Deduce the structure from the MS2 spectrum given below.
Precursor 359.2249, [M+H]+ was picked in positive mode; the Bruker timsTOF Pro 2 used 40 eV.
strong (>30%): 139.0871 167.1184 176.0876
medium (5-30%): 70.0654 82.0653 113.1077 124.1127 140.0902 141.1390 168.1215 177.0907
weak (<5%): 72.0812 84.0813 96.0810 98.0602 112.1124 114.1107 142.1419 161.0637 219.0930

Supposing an [M+H]+ ion, M works out to 359.2249 - 1.0073 = 358.2176 Da.
How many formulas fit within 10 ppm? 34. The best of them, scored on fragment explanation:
C17H28F2N4O2 -1.1 ppm, 74%
C20H27FN4O +2.0 ppm, 92%
C12H26N10O3 -3.7 ppm, 73%
C15H30N6O2S +7.1 ppm, 74%
The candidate C20H27FN4O wins on explained fragment intensity; error +2.0 ppm, RDBE 9.
Fragment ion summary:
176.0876 C11H11FN+, loss of C9H17N3O
167.1184 C9H15N2O+, loss of C11H13FN2
141.1390 C8H17N2+, loss of C12H11FN2O
139.0871 C7H11N2O+, loss of C13H17FN2
124.1127 C8H14N+, loss of C12H14FN3O
113.1077 C6H13N2+, loss of C14H15FN2O
98.0602 C5H8NO+, loss of C15H20FN3
82.0653 C5H8N+, loss of C15H20FN3O
70.0654 C4H8N+, loss of C16H20FN3O; pyrrolinium (proline/pyrrolidine immonium)
Proposed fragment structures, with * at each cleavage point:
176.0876 *CCc1cn(C)c2cc(F)ccc12
167.1184 *C(=O)N1CCC(N2CCCC2)C1
141.1390 *N1CCC(N2CCCC2)C1
139.0871 *CCNC(=O)N1CCC(*)C1
We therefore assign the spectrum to Cn1cc(CCNC(=O)N2CCC(N3CCCC3)C2)c2ccc(F)cc21, a compound of formula C20H27FN4O.
